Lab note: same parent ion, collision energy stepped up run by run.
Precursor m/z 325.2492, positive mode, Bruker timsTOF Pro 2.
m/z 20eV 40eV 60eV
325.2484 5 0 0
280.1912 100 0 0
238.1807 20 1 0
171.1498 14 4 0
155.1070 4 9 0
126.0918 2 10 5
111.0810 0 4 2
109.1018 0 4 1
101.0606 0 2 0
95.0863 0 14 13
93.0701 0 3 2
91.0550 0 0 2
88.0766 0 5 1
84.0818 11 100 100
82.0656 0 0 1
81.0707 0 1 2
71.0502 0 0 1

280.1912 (C16H26NO3+) rules the low-energy spectrum, and 84.0818 (C5H10N+) rules the high-energy one.
In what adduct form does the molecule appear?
[M+H]+
Interpreted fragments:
280.1912 C16H26NO3+, 238.1807 C14H24NO2+, 171.1498 C9H19N2O+, 95.0863 C7H11+, 84.0818 C5H10N+
What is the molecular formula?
C18H32N2O3
In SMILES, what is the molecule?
CCNC(=O)CC1CCCCN1C(=O)CC1CCOC(CC)C1
